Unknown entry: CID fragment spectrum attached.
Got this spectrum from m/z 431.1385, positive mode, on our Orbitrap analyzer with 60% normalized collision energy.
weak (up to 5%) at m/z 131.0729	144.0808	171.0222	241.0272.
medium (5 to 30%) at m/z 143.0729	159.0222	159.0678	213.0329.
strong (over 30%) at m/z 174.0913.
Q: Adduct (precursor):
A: [M+H]+
Q: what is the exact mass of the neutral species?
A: 430.1311
Q: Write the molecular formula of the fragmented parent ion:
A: C20H23N4O5S+
Q: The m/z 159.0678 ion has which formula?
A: C10H9NO+
Q: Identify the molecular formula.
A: C20H22N4O5S
Q: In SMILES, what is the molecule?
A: COc1ccc2[nH]cc(CCNC(=O)c3sc(NC(=O)CCC(=O)O)nc3C)c2c1
Q: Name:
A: EiM08-26631
